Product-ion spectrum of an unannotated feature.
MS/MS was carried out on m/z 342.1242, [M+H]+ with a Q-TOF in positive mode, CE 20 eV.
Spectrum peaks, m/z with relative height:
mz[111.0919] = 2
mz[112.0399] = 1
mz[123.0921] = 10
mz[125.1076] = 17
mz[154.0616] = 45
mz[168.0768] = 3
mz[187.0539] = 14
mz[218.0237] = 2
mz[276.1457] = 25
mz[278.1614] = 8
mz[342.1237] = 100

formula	C13H19N5O4S
smiles	CCn1nc(C)c(S(=O)(=O)Nc2cc(C(=O)OC)n(C)n2)c1C
